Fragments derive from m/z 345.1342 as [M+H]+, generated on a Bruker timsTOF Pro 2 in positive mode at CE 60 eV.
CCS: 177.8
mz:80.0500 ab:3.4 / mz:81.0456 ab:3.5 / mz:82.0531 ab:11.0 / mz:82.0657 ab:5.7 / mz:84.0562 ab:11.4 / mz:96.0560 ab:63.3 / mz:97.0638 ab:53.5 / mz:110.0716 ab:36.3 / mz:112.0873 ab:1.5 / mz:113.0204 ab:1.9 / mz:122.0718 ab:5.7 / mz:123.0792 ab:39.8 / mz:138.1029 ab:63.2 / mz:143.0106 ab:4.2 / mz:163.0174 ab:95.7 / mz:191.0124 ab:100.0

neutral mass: 344.1260
candidate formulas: C15H16F4N4O (+2.6 ppm), C19H20O6 (+2.7 ppm), C18H15F3N4 (+5.9 ppm); 74 CHNOPSFCl formulas within 10 ppm
formula: C15H16F4N4O
groups: amide, benzene ring, trifluoromethyl, aryl fluoride
smiles: c1(C)nnc(C(NC(=O)c2cccc(C(F)(F)F)c2F)C(C)C)[nH]1
